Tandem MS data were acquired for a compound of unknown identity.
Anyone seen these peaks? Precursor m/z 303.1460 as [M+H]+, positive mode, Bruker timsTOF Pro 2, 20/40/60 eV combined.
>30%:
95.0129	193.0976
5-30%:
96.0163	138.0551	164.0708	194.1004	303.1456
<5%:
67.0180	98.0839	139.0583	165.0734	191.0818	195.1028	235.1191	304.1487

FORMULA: C15H18N4O3
SMILES: c1(CN2CCN(C(=O)c3ccoc3)CC2)noc(C2CC2)n1
